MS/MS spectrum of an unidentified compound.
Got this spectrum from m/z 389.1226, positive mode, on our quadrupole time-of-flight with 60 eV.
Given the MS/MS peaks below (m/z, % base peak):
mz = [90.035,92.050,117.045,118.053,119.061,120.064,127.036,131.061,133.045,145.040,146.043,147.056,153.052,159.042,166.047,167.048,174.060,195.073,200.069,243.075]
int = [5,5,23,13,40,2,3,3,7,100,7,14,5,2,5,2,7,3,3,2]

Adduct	[M+H]+
Fragments	200.069 C10H9F3N+; 147.056 C8H7N2O+; 145.040 C8H5N2O+; 127.036 C7H5F2+; 119.061 C7H7N2+; 118.053 C7H6N2+
Formula	C19H15F3N4O2
Rdbe	13
Smiles	O=C1NCCN(C(=O)c2c[nH]c3ncccc23)C1c1ccc(C(F)(F)F)cc1
